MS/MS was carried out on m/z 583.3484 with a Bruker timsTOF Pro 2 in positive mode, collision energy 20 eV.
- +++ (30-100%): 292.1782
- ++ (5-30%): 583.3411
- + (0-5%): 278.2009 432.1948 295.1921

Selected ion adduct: [2M+H]+. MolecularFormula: C14H21N5O2. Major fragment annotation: 292.1782 C14H22N5O2+.
